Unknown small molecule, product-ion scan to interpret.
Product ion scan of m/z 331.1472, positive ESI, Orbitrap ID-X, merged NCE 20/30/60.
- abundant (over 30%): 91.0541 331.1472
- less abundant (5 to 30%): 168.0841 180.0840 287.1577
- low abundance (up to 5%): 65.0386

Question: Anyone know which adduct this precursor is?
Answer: [M+H]+
Question: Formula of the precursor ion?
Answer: C18H23N2O2S+
Question: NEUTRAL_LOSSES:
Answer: CO2 (carbon dioxide) to 287.1577
Question: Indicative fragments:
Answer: 91.0541 = benzyl/tropylium
Question: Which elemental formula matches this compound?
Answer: C18H22N2O2S
Question: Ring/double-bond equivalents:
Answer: 9
Question: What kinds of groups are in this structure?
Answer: carbamate, benzene ring, thiazole
Question: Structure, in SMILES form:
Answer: O=C(NCc1nc(C2CCCCC2)cs1)OCc1ccccc1
Question: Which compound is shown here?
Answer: benzyl ((4-cyclohexylthiazol-2-yl)methyl)carbamate
